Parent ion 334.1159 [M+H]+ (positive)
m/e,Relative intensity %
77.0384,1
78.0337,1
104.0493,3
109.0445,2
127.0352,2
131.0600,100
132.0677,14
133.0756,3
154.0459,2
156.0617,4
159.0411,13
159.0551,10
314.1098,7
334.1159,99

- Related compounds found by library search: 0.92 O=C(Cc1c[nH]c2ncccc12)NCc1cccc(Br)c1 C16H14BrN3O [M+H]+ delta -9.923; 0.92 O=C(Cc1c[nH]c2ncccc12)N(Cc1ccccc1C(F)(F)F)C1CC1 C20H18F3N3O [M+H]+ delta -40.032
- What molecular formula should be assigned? C17H14F3N3O
- Report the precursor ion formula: C17H15F3N3O+
- Which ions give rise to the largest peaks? 314.1098 C17H14F2N3O+; 159.0551 C9H7N2O+; 159.0411 C8H6F3+; 132.0677 C8H8N2+; 131.0600 C8H7N2+
- Which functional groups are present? amide; benzene ring; pyridine; trifluoromethyl
- Propose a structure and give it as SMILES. c1cc(C(F)(F)F)ccc1CNC(=O)Cc1c[nH]c2ncccc12
- Which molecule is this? 2-{1H-PYRROLO[2,3-B]PYRIDIN-3-YL}-N-{[4-(TRIFLUOROMETHYL)PHENYL]METHYL}ACETAMIDE
- Instrument: Orbitrap ID-X, MSn scans merged into one pseudo-MS2
- Which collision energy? stepped or merged NCE 15/20/40/45/60
